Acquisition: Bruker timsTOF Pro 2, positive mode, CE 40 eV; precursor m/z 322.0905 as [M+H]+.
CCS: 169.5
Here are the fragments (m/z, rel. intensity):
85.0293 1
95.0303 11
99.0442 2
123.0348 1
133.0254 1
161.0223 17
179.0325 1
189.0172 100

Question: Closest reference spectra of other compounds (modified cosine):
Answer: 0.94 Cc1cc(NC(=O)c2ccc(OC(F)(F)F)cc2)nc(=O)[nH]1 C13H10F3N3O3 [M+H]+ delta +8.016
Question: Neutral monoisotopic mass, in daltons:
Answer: 321.0824
Question: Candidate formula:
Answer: C13H14F3NO5
Question: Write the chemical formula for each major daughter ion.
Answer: 161.0223 C9H5O3+
Question: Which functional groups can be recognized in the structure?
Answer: ester; amide; alcohol; methoxy; benzene ring; trifluoromethyl
Question: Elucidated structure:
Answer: COC(=O)CC(O)CNC(=O)c1cccc(OC(F)(F)F)c1
